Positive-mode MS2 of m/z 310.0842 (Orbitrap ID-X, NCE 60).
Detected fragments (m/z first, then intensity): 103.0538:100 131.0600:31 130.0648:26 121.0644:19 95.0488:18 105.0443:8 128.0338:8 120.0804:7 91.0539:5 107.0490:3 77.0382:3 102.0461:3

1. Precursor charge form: [M+H]+
2. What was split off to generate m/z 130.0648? C4H8N2O4S
3. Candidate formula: C13H15N3O4S
4. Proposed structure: Cc1cc(C(=O)NCCc2ccc(S(N)(=O)=O)cc2)no1
